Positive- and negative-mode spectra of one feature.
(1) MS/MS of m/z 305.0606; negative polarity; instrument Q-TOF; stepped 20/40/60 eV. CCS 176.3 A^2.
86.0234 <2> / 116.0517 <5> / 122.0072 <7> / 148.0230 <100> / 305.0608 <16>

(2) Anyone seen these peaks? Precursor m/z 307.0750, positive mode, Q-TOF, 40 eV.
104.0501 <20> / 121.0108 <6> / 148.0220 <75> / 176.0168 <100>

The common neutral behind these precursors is 306.0679 from 305.0606 as [M-H]-, 306.0677 from 307.0750 as [M+H]+.
Formula	C14H14N2O4S
Fragments	from the [M-H]- precursor, 148.0230 C8H6NS-; 122.0072 C6H4NS-
Smiles	O=C(O)C1CN(C(=O)c2sccc2-n2cccc2)CCO1
